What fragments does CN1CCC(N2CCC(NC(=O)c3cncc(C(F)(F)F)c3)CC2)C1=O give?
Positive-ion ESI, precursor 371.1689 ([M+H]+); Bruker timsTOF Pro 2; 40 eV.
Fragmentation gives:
99.093:14 110.097:19 127.087:52 174.017:14 181.135:19 243.075:20 257.091:15 300.133:100
